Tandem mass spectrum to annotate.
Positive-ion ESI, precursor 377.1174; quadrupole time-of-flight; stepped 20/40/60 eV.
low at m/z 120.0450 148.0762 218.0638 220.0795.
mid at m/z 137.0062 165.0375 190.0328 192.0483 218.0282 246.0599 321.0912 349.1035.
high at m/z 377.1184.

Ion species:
[M+H]+
Proposed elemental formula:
C18H20N2O5S
Groups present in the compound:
carboxylic acid, amide, benzene ring, morpholine, thiazole
Structure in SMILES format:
Cc1nc(-c2ccc(OCC)cc2)sc1C(=O)N1CCOC(C(=O)O)C1
